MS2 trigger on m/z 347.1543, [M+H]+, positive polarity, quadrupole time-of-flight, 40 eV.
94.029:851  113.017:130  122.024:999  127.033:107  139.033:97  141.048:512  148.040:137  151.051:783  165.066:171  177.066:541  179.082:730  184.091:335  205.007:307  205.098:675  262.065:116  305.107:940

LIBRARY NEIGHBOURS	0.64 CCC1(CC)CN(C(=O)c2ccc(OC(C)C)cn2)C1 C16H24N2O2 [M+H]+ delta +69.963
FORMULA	C17H22N4O2S
NEUTRAL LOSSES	C3H6 (propene) to 305.107
RDBE	9
SMILES	CC(C)Oc1cccc(C(=O)N2CCCN(c3nccs3)CC2)n1
